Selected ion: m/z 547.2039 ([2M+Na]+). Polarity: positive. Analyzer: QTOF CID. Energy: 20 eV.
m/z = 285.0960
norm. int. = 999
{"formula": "C12H14N4O3"}
